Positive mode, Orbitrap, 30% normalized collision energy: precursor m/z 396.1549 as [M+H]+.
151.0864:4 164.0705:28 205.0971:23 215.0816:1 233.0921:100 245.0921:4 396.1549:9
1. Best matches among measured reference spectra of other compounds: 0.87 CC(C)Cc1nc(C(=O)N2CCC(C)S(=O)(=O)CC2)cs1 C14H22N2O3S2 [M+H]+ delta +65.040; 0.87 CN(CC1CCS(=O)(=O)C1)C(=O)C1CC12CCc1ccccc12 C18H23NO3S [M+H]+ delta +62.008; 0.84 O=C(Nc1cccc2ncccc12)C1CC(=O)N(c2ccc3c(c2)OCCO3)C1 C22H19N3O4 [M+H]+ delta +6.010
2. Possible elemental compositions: C13H22F5N3O5 (-0.9 ppm), C21H21N3O5 (-1.3 ppm), C12H27ClFN3O8 (+1.4 ppm), C14H27ClN5O4P (-3.3 ppm); 60 CHNOPSFCl formulas within 5 ppm
3. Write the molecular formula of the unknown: C21H21N3O5
4. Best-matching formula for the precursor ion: C21H22N3O5+
5. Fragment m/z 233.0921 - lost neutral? C9H9NO2
6. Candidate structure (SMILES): C1C(=O)N(c2ccc3c(c2)OCCO3)CC1C(=O)Nc1cnc2c(c1)COCC2
7. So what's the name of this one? 1-(2,3-dihydro-1,4-benzodioxin-6-yl)-5-oxo-N-{5H,7H,8H-pyrano[4,3-b]pyridin-3-yl}pyrrolidine-3-carboxamide
